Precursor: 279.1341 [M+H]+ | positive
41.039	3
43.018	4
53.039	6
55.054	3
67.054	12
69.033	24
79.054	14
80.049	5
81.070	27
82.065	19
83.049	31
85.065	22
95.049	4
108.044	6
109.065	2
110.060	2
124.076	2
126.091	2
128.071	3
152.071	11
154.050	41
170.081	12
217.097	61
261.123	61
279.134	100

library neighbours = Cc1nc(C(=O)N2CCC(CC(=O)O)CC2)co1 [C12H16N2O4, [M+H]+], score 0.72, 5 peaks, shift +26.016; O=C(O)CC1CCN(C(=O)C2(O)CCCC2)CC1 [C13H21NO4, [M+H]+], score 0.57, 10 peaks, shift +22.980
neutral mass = 278.1267
candidate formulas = C14H18N2O4 (+0.6 ppm), C14H24ClFS (-1.1 ppm), C9H19ClN6O2 (+3.7 ppm), C15H14N6 (-4.2 ppm), C8H19N6O3P (+4.3 ppm); 8 CHNOPSFCl formulas within 5 ppm
formula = C14H18N2O4
fragments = 261.123 C14H17N2O3+, 217.097 C12H13N2O2+, 154.050 C7H8NO3+, 83.049 C5H7O+, 81.070 C6H9+
smiles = O=C(O)CC1CCN(C(=O)c2cc(C3CC3)on2)CC1
instrument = Orbitrap ID-X
collision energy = stepped or merged NCE 15/20/60
